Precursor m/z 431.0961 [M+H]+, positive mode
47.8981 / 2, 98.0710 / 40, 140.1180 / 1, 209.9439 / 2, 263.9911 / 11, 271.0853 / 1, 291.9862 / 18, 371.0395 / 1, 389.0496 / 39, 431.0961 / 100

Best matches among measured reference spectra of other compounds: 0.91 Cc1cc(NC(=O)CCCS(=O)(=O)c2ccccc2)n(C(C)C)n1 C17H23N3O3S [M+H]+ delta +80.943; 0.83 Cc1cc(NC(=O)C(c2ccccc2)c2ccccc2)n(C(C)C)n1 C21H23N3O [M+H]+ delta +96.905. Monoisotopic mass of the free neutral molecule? 430.0900. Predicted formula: C17H23ClN4O3S2. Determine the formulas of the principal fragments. 389.0496 C14H18ClN4O3S2+; 291.9862 C10H11ClNO3S2+; 98.0710 C4H8N3+. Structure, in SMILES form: Cc1cc(NC(=O)C2CCN(S(=O)(=O)c3ccc(Cl)s3)CC2)n(C(C)C)n1. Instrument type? Orbitrap ID-X. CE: NCE 20.
